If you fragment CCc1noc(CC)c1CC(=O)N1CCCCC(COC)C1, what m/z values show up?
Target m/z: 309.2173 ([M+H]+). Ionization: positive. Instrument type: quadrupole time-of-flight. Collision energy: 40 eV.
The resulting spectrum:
(82.0657, 10) (84.0817, 4) (95.0862, 9) (102.0555, 3) (110.0608, 100) (110.0975, 12) (112.1129, 77) (128.0720, 3) (138.0924, 64) (144.1393, 11) (166.0871, 3) (193.1349, 3) (198.1493, 2)
CCS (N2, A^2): 174.0
